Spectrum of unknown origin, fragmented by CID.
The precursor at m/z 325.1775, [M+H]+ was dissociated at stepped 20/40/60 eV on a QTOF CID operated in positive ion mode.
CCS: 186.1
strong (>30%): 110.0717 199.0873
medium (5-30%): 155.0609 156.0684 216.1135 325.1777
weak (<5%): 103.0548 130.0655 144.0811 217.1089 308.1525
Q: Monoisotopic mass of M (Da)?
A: 324.1699
Q: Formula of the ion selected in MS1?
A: C17H21N6O+
Q: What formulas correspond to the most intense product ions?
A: 216.1135 C12H14N3O+, 199.0873 C12H11N2O+, 156.0684 C10H8N2+, 155.0609 C10H7N2+, 110.0717 C5H8N3+
Q: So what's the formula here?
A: C17H20N6O
Q: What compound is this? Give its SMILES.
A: Cc1ccc(-n2nc(C(=O)NC(C)c3ncn(C)n3)cc2C)cc1
Q: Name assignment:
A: 5-methyl-N-[1-(1-methyl-1H-1,2,4-triazol-3-yl)ethyl]-1-(4-methylphenyl)-1H-pyrazole-3-carboxamide
